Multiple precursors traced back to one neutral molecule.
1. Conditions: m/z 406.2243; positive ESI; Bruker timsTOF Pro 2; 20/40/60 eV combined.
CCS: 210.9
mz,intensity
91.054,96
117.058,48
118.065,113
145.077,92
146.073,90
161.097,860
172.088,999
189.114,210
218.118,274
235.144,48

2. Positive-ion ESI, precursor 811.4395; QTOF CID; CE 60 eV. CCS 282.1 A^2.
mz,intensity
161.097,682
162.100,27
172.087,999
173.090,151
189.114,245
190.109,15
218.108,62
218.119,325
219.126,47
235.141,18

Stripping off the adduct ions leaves 405.2170 from 406.2243 as [M+H]+; 405.2161 from 811.4395 as [2M+H]+.
{"formula": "C23H27N5O2", "fragments": "from the [2M+H]+ precursor, 218.119 C13H16NO2+; 189.114 C10H13N4+; 172.087 C10H10N3+; 161.097 C11H13O+", "smiles": "c1ncn(-c2ccc(C(C)NC(=O)CNC(=O)c3ccc(C(C)(C)C)cc3)cc2)n1"}
